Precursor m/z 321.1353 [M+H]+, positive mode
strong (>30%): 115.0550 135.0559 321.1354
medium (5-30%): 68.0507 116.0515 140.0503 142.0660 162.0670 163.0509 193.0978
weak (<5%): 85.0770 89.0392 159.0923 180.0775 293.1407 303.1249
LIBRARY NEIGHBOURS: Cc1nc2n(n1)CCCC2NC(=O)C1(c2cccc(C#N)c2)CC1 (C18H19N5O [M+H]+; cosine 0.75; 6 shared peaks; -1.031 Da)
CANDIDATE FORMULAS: C11H22F2O8 (-0.8 ppm), C18H16N4O2 (+2.2 ppm), C17H21ClN2O2 (-3.5 ppm), C13H22FN2O4P (-6.6 ppm); 51 CHNOPSFCl formulas within 10 ppm
FORMULA: C18H16N4O2
SMILES: N#Cc1cccc(C2(NC(=O)c3cc(=O)[nH]c(C4CC4)n3)CC2)c1
NAME: N-[1-(3-cyanophenyl)cyclopropyl]-2-cyclopropyl-6-oxo-1,6-dihydropyrimidine-4-carboxamide
INSTRUMENT: Bruker timsTOF Pro 2
COLLISION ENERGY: stepped 20/40/60 eV
CCS: 188.0
